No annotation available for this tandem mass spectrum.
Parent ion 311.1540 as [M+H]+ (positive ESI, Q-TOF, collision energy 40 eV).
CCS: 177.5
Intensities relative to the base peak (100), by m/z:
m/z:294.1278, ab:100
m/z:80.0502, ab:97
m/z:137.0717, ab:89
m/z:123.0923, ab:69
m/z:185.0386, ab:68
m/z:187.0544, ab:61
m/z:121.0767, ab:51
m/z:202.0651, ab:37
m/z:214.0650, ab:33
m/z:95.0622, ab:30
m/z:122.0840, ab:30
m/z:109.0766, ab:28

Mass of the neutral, [M+H]+ basis: 311.1540 - 1.0073 = 310.1467 Da
Of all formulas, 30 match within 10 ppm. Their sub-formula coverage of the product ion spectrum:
C14H19F5N2 -0.4 ppm, 83%
C12H16F2N8 +0.4 ppm, 83%
C22H18N2 -0.9 ppm, 83%
C14H22N4O2S +1.2 ppm, 96%
The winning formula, C14H22N4O2S, shows a +1.2 ppm deviation and RDBE 6.
Explained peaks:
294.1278 C14H20N3O2S+, loss of ammonia (H3N)
187.0544 C7H11N2O2S+, loss of C7H12N2
185.0386 C7H9N2O2S+, loss of C7H14N2
123.0923 C7H11N2+, loss of C7H12N2O2S
80.0502 C5H6N+, loss of C9H17N3O2S
Possible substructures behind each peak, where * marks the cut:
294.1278 *C12CCCC1CN(S(=O)(=O)c1cc(C3CC3)nn1C)C2
185.0386 *S(=O)(=O)c1cc(C2CC2)nn1C
80.0502 *C1CCCC1(*)N
Formula C14H22N4O2S - structure Cn1nc(C2CC2)cc1S(=O)(=O)N1CC2CCCC2(N)C1.
